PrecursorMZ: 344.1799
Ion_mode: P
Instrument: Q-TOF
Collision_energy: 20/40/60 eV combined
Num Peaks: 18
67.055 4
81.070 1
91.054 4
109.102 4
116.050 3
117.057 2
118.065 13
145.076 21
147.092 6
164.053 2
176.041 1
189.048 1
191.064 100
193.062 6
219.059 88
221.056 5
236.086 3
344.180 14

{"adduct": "[M+H]+", "neutral_mass": "343.1718", "formula": "C19H25N3OS", "smiles": "Cc1nc(SCC(=O)NCCC2=CCCCC2)c(C#N)c(C)c1C"}
